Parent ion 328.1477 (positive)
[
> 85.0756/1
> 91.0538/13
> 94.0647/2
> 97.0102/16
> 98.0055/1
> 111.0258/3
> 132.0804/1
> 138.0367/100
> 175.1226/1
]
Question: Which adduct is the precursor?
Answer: [M+H]+
Question: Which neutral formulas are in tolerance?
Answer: C18H21N3OS (-0.3 ppm), C12H20F3N3O4 (-0.5 ppm), C13H24F2NO4P (-2.1 ppm), C15H22FN3O2S (-3.8 ppm), C13H16F3N7 (-4.6 ppm); 18 CHNOPSFCl formulas within 5 ppm
Question: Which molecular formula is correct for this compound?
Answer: C18H21N3OS
Question: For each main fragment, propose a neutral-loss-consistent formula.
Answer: 138.0367 C7H8NS+; 91.0538 C7H7+
Question: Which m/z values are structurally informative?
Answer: 91.0538 = benzyl/tropylium
Question: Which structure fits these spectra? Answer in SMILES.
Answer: O=C1CN(Cc2nc3c(s2)CCC3)CCN1Cc1ccccc1
Question: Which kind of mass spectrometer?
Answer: Orbitrap ID-X
Question: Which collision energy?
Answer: NCE 60%
